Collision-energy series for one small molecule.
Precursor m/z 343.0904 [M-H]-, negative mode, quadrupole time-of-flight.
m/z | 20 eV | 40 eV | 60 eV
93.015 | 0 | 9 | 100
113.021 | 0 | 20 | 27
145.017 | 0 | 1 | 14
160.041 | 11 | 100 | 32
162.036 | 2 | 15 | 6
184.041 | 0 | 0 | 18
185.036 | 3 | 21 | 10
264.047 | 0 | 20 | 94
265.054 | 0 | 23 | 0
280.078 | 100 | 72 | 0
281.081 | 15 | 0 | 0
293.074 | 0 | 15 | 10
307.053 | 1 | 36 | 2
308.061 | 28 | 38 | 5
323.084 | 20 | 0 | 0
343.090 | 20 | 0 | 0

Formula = C18H14F2N2O3
Smiles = CC(NC(=O)c1ccc2c(c1)C(=O)N(C)C2=O)c1ccc(F)cc1F
